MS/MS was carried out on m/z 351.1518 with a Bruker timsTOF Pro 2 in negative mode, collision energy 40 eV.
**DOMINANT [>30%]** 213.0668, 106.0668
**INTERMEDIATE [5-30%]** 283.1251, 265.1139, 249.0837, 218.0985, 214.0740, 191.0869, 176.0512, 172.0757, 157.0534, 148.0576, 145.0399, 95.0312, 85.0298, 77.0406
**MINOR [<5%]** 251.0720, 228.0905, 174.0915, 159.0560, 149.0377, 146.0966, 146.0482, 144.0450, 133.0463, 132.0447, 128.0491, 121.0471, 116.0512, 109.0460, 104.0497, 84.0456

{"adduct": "[M-H]-", "neutral_mass": "352.1587", "candidate_formulas": "C21H21FN2O2 (+1.1 ppm), C11H19F3N8O2 (+2.2 ppm), C13H26ClFN6S (-6.1 ppm), C16H27F2O4P (-6.9 ppm); 60 CHNOPSFCl formulas within 10 ppm", "formula": "C21H21FN2O2", "precursor_ion": "C21H20FN2O2-", "groups": "amide, benzene ring, aryl fluoride", "smiles": "CN(C(=O)C1CC1)c1ccccc1C(=O)NC1CC1c1ccc(F)cc1"}
